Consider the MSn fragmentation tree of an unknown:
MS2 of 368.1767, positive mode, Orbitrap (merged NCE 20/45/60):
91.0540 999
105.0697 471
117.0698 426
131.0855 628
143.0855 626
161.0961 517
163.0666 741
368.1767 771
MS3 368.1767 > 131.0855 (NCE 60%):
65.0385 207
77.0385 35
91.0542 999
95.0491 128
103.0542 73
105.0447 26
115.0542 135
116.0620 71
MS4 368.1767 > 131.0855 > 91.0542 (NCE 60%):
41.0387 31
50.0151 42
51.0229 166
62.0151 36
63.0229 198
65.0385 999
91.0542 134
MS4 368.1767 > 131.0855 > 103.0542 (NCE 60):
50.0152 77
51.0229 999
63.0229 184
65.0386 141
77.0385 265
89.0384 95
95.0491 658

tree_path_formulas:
C21H23FN3O2+ -(C11H12FN3O2)-> C10H11+ -(C3H4)-> C7H7+
C21H23FN3O2+ -(C11H12FN3O2)-> C10H11+ -(C2H4)-> C8H7+
adduct: [M+H]+
formula: C21H22FN3O2
smiles: c1cccc(C2(C(=O)NCc3nc4cc(F)ccc4n3C)CCOCC2)c1
